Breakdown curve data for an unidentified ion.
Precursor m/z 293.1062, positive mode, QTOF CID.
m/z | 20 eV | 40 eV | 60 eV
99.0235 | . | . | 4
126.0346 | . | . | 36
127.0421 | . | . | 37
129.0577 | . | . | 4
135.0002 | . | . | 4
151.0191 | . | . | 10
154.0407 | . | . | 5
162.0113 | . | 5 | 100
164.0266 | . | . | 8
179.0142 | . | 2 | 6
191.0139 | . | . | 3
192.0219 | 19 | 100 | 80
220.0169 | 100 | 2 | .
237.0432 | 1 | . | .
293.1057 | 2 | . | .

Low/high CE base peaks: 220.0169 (C11H7ClNO2+) / 162.0113 (C9H5ClN+).
adduct: [M+H]+
formula: C15H17ClN2O2
smiles: CC(C)(C)NC(=O)COc1ccc(Cl)c2cccnc12
name: N-tert-butyl-2-[(5-chloroquinolin-8-yl)oxy]acetamide
